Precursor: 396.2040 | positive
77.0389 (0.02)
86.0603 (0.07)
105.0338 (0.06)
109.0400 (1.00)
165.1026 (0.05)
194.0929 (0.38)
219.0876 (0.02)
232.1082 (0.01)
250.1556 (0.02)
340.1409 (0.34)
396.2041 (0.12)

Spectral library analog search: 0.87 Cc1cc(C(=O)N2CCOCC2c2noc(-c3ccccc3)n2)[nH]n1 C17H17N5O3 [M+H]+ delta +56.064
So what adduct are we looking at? [M+H]+
Formula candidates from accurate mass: C21H25N5O3 (+2.5 ppm), C19H22FN9 (-3.8 ppm), C18H27ClFN7 (-8.4 ppm); 62 CHNOPSFCl formulas within 10 ppm
Molecular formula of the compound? C21H25N5O3
Name: 4-(1-tert-butyl-5-methyl-1H-pyrazole-3-carbonyl)-3-(5-phenyl-1,2,4-oxadiazol-3-yl)morpholine
Any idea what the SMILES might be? Cc1cc(C(=O)N2CCOCC2c2noc(-c3ccccc3)n2)nn1C(C)(C)C
MS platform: Bruker timsTOF Pro 2
Which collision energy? 20/40/60 eV combined
CCS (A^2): 200.9
